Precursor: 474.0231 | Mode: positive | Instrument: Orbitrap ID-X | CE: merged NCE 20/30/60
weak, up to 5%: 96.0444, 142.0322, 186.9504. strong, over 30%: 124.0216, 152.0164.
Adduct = [M+H]+
Formula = C19H16BrN5O3S
Fragments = 152.0164 C7H6NOS+; 124.0216 C6H6NS+
Smiles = Cn1ncc(Br)c1C(=O)Oc1cccc(C=NNC(=O)CSc2ccccn2)c1
